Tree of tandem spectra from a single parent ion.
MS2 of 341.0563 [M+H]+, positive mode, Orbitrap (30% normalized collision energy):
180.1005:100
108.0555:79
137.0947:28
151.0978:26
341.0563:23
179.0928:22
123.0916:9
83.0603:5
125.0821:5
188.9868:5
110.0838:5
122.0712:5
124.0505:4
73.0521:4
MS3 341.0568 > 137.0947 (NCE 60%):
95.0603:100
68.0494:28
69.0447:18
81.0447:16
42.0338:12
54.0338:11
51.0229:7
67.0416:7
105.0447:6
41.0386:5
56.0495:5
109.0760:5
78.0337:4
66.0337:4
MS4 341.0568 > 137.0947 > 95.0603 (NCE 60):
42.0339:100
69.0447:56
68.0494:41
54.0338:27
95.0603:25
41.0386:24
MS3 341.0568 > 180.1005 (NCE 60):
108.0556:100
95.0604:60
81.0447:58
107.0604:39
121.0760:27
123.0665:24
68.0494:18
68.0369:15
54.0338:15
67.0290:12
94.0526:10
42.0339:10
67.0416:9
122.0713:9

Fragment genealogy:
C14H15Cl2N4O2+ -(C6H3Cl2O)-> C8H12N4O+
What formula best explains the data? C14H14Cl2N4O2
What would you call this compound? 2-(2,5-dichlorophenoxy)-N'-[(E)-(1-methyl-1H-pyrazol-5-yl)methylidene]propanehydrazide
Structure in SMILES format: CC(Oc1cc(Cl)ccc1Cl)C(=O)NN=Cc1ccnn1C
